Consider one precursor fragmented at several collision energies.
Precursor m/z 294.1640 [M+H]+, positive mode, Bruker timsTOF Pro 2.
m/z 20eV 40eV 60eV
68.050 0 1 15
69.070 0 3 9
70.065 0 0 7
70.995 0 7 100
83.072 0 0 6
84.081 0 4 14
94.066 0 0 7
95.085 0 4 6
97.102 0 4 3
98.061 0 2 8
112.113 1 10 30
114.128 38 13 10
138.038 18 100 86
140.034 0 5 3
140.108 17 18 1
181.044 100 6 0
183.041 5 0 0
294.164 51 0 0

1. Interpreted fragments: 181.044 C8H9N2OS+, 140.108 C8H14NO+, 138.038 C7H8NS+, 114.128 C7H16N+, 112.113 C7H14N+, 84.081 C5H10N+, 68.050 C4H6N+
2. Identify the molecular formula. C15H23N3OS
3. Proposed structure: O=C(NCc1csc(C2CC2)n1)N1CCCCCCC1
